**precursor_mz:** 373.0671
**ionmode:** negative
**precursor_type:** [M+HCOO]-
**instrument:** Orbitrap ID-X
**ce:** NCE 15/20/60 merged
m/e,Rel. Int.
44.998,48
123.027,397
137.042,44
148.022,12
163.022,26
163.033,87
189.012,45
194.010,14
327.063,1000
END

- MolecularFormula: C17H16N2OS2
- Unsaturation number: 11
- What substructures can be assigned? amide, thioether, benzene ring, thiazole
- Propose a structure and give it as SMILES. Cc1ccc(SCC(=O)Nc2ccc3nc(C)sc3c2)cc1
